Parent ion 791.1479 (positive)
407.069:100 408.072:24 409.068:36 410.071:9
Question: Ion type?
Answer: [2M+Na]+
Question: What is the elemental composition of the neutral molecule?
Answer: C19H14ClFN4O2
Question: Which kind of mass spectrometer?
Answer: Bruker timsTOF Pro 2
Question: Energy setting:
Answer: stepped 20/40/60 eV
Question: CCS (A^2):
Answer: 266.3
